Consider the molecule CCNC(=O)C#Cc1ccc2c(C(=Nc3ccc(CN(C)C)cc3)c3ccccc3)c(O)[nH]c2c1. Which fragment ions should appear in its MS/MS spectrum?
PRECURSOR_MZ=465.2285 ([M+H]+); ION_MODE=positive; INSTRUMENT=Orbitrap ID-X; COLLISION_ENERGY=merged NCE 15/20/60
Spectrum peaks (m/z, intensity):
| m/z | rel. int. | ion |
|---|---|---|
| 104.050 | 52 | C7H6N+ |
| 193.089 | 2 | C14H11N+ |
| 218.097 | 19 | C16H12N+ |
| 228.081 | 4 |  |
| 244.076 | 9 | C17H10NO+ |
| 246.092 | 68 |  |
| 247.097 | 4 |  |
| 248.071 | 4 |  |
| 272.071 | 21 | C18H10NO2+ |
| 274.087 | 8 |  |
| 289.134 | 10 |  |
| 317.129 | 68 |  |
| 349.134 | 3 | C24H17N2O+ |
| 420.171 | 100 | C27H22N3O2+ |
